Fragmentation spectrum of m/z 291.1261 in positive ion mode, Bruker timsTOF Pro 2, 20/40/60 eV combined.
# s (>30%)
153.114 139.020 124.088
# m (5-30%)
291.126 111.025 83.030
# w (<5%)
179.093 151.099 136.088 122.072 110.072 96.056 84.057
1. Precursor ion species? [M+H]+
2. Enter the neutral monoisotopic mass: 290.1179
3. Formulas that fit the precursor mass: C13H20ClFN2O2 (-3.1 ppm), C14H15FN4O2 (+3.2 ppm), C9H21F2N2O4P (-6.5 ppm); 29 CHNOPSFCl formulas within 10 ppm
4. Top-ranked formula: C14H15FN4O2
5. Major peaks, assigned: 139.020 C7H4FO2+; 111.025 C6H4FO+; 96.056 C4H6N3+; 83.030 C5H4F+
6. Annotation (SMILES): Cc1nc(C2CCN(C(=O)c3ccc(F)cc3O)C2)n[nH]1
